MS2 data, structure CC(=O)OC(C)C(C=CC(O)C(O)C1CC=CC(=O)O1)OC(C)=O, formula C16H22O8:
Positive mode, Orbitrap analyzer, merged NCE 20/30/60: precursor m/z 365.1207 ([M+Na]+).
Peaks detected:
- high: 305.100 [C14H18NaO6+] 365.121 [C16H22NaO8+]
- mid: 67.054 [C5H7+] 95.049 [C6H7O+] 97.064 [C6H9O+] 149.021 [C6H6NaO3+] 245.078 [C12H14NaO4+]
